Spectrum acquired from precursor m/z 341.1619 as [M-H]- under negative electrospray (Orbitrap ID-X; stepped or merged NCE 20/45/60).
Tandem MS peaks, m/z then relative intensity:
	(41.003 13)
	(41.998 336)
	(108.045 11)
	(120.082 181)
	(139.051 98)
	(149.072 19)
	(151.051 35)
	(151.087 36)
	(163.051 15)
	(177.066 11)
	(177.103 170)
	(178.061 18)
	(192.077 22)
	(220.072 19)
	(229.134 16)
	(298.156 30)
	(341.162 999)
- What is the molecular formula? C18H22N4O3
- Top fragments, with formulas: 177.103 C10H13N2O-, 120.082 C8H10N-, 41.998 CNO-
- What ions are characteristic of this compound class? 41.998 = cyanate
- Best-matching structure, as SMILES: c1c(C)cc(NC(=O)CN2CCC(c3cc(=O)[nH]c(=O)[nH]3)C2)cc1C
